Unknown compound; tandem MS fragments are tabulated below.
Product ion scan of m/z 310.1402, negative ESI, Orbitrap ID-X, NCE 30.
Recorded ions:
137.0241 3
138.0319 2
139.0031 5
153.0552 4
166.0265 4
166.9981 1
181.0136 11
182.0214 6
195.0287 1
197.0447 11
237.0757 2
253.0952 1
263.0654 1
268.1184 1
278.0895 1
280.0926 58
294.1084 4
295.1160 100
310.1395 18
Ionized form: [M-H]-. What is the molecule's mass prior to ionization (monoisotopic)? 311.1481. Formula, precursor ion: C14H20N3O5-. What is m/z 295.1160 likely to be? C13H17N3O5-. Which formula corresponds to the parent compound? C14H21N3O5. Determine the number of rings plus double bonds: 6. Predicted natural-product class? Shikimates and Phenylpropanoids / Phenolic acids (C6-C1). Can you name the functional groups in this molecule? ester, phenol, methoxy, guanidine, benzene ring. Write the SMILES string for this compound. COc1cc(C(=O)OCCCCN=C(N)N)cc(OC)c1O. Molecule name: Leonurine.
